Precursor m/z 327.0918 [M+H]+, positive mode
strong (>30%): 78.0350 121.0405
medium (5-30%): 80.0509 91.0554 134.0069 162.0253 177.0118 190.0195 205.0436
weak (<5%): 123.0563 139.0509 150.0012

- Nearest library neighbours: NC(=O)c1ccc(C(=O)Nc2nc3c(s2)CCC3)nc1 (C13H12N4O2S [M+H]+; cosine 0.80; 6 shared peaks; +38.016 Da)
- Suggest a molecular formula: C16H14N4O2S
- Formula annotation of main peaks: 205.0436 C10H9N2OS+; 190.0195 C9H6N2OS+; 177.0118 C8H5N2OS+; 162.0253 C8H6N2S+; 121.0405 C6H5N2O+; 91.0554 C7H7+; 80.0509 C5H6N+; 78.0350 C5H4N+
- What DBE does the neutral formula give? 12
- Which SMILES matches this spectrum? CCc1ccc2nc(NC(=O)c3ccc(C(N)=O)cn3)sc2c1
- Instrument: Bruker timsTOF Pro 2
- Which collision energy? 60 eV
- CCS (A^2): 179.9
